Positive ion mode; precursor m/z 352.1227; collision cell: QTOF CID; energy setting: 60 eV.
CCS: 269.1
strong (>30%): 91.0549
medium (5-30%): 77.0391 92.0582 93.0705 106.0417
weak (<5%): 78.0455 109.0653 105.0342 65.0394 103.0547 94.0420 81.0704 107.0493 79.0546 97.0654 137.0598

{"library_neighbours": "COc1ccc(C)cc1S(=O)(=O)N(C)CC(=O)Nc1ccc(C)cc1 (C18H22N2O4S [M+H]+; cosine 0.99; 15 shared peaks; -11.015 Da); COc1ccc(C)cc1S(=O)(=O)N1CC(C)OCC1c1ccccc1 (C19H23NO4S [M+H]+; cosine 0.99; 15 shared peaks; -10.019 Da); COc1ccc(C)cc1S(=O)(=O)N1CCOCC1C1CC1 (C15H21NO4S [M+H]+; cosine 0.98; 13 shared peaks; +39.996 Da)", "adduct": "[M+H]+", "candidate_formulas": "C17H21NO5S (+3.9 ppm), C12H21F4NO4S (+7.6 ppm), C15H27ClNO2PS (-9.8 ppm); 77 CHNOPSFCl formulas within 10 ppm", "formula": "C17H21NO5S", "diagnostic_ions": "77.0391 = phenyl", "name": "4-(2-methoxy-5-methylbenzenesulfonyl)-3-(5-methylfuran-2-yl)morpholine", "smiles": "c1(C)ccc(OC)c(S(=O)(=O)N2CCOCC2c2ccc(C)o2)c1"}
